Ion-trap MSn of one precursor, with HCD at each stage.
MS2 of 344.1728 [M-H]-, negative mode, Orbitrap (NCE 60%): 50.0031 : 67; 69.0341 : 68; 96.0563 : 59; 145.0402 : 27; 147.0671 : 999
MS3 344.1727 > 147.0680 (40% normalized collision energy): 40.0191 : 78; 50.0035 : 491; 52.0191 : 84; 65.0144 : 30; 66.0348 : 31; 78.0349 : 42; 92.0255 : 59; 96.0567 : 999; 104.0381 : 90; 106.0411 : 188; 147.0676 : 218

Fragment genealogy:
C17H22N5O3- -(C10H15NO3)-> C7H7N4-
1. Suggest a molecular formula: C17H23N5O3
2. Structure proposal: Cc1cc2nccc(NC(=O)N3CC(C)OC4(CCOCC4)C3)n2n1
